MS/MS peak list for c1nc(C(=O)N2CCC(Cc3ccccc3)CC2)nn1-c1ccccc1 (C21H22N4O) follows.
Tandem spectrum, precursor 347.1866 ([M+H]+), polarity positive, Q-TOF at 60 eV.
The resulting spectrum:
77.039 13 C6H5+
90.034 5 C6H4N+
91.055 14 C7H7+
92.050 6 C6H6N+
115.055 3 C9H7+
117.046 36
144.057 6 C8H6N3+
145.041 4
172.051 100 C9H6N3O+
190.062 7
CCS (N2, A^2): 190.0
